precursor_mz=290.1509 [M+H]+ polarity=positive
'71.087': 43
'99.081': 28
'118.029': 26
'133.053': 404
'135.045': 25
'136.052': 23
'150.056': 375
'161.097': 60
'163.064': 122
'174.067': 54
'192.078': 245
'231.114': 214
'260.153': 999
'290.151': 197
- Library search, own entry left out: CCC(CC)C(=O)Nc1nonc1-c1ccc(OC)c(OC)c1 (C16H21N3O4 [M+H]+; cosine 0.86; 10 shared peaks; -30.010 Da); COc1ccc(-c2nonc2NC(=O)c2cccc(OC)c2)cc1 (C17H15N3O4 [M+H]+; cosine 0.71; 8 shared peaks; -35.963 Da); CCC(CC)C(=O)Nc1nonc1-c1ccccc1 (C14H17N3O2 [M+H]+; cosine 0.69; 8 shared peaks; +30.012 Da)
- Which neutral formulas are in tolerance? C15H19N3O3 (+3.4 ppm), C12H23N3O3S (-8.3 ppm), C15H22ClF2N (+9.5 ppm), C12H20F5NO (-10.0 ppm); 21 CHNOPSFCl formulas within 10 ppm
- Elemental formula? C15H19N3O3
- Anyone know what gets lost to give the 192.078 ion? C6H10O
- What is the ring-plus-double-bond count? 8
- Resolved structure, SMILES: CCC(CC)C(=O)Nc1nonc1-c1ccc(OC)cc1
- Instrument: Bruker timsTOF Pro 2
- Collision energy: 20 eV
- CCS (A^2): 167.9
